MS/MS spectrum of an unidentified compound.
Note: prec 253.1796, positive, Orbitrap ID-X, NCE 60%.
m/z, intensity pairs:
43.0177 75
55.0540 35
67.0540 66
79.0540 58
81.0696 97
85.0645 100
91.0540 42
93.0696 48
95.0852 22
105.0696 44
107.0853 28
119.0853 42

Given [M+H]+, one obtains M = 253.1796 - 1.0073 = 252.1723 Da.
How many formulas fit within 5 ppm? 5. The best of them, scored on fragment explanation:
C13H26F2S 0.0 ppm, 5%
C15H24O3 -0.9 ppm, 100%
C9H25N4O2P +3.2 ppm, 32%
C8H24N6OS -3.6 ppm, 32%
C15H24O3 was retained as the molecular formula: -0.9 ppm, RDBE 4, best fragment agreement.
Working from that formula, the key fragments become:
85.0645 C5H9O+, loss of C10H16O2
81.0696 C6H9+, loss of C9H16O3
79.0540 C6H7+, loss of C9H18O3
67.0540 C5H7+, loss of C10H18O3
43.0177 C2H3O+, loss of C13H22O2
Bond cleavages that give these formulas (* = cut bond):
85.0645 *C(=C)CCC(*)=O
79.0540 *C=CC(=C)CC*
67.0540 *C=CC(=C)C*
The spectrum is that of (4S)-7-methylidene-10-oxo-4-(propan-2-yl)undec-5-enoic acid, C15H24O3, SMILES C=C(C=CC(CCC(=O)O)C(C)C)CCC(C)=O.
Stereo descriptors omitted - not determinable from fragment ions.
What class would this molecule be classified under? Fatty Acyls / Fatty acids and conjugates
